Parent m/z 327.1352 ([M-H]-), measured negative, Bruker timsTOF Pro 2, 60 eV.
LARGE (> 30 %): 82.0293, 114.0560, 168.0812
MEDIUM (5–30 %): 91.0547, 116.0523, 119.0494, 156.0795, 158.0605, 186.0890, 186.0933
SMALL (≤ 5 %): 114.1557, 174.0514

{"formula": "C18H20N2O4", "smiles": "Cc1ccc(-c2cnc(CCC(=O)N3CCC(C(=O)O)C3)o2)cc1"}
